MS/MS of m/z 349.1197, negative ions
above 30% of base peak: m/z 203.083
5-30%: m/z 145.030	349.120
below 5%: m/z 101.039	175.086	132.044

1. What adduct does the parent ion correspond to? [M-H]-
2. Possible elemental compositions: C12H20ClFN6O3 (+0.1 ppm), C20H18N2O4 (+0.9 ppm), C11H24ClFN2O7 (+3.9 ppm); 88 CHNOPSFCl formulas within 10 ppm
3. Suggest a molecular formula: C20H18N2O4
4. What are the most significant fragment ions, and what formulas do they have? 203.083 C11H11N2O2-; 175.086 C10H11N2O-; 145.030 C9H5O2-; 101.039 C8H5-
5. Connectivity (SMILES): c12ccccc1c(=O)oc(C(=O)NCc1cccc(C(=O)NCC)c1)c2
6. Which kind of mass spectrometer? Bruker timsTOF Pro 2
7. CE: 20 eV
8. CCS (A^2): 189.0
